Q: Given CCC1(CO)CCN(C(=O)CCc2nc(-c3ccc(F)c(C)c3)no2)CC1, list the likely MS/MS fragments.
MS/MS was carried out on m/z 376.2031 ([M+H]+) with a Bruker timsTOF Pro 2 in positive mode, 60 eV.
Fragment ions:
mass  Relative intensity (%)
100.0400  100
198.1493  93
67.0546  82
126.1285  80
109.1019  73
81.0699  72
84.0810  60
144.1390  56
Collision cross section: 197.2
